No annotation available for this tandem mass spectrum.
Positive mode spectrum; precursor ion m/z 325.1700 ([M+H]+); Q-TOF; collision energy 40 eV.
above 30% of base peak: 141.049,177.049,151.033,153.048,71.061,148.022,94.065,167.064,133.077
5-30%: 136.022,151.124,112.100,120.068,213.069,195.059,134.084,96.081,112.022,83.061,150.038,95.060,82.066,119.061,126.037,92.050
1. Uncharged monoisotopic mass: 324.1620
2. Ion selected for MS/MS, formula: C15H25N4O2S+
3. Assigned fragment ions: 177.049 C9H9N2S+, 167.064 C8H11N2S+, 153.048 C7H9N2S+, 151.124 C9H15N2+, 151.033 C7H7N2S+, 141.049 C6H9N2S+, 133.077 C8H9N2+, 94.065 C6H8N+
4. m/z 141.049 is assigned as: C6H9N2S+
5. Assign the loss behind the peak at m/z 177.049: C6H16N2O2
6. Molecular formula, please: C15H24N4O2S
7. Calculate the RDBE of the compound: 6
8. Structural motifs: primary amine, sulfonamide, pyrrolidine, pyrazole
9. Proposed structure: Cn1cc(S(=O)(=O)N2CC3CCC3(N)C2)c(C2CCCC2)n1
